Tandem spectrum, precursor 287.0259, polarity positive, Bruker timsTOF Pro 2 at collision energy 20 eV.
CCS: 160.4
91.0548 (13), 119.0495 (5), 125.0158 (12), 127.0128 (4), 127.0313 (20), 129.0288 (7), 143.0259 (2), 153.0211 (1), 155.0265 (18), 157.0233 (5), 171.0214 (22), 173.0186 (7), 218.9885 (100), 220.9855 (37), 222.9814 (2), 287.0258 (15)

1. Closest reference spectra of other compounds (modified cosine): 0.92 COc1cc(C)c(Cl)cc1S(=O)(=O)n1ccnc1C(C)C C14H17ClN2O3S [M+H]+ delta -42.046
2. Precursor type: [M+H]+
3. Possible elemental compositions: C11H9Cl2FN4 (-0.7 ppm), C11H11ClN2O3S (+2.6 ppm), C7HF3N8O2 (+4.1 ppm), C7H11ClN2O8 (-6.2 ppm), C8H9ClF2N2O5 (+6.4 ppm); 58 CHNOPSFCl formulas within 10 ppm
4. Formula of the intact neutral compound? C11H11ClN2O3S
5. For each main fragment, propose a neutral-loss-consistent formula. 218.9885 C8H8ClO3S+, 155.0265 C8H8ClO+, 127.0313 C7H8Cl+, 125.0158 C7H6Cl+, 119.0495 C8H7O+, 91.0548 C7H7+
6. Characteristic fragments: 125.0158 = chlorobenzyl
7. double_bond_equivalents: 7
8. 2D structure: COc1cc(C)c(Cl)cc1S(=O)(=O)n1ccnc1
